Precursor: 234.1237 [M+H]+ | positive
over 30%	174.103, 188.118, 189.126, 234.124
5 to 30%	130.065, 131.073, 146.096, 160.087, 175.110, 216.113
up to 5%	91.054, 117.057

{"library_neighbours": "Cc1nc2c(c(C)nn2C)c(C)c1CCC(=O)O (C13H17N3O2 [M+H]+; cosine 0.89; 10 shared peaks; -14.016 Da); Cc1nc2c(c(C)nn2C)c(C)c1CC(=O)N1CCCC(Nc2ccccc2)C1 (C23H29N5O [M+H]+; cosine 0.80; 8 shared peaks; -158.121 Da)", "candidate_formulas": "C12H15N3O2 (0.0 ppm), C7H16ClN7 (+3.7 ppm), C9H16FN3O3 (-4.9 ppm)", "formula": "C12H15N3O2", "smiles": "n1c(C)c(CC(=O)O)c(C)c2c(C)nn(C)c12", "name": "2-{tetramethyl-1H-pyrazolo[3,4-b]pyridin-5-yl}acetic acid", "instrument": "Orbitrap ID-X, MSn scans merged into one pseudo-MS2", "collision_energy": "merged NCE 20/40/45/60"}
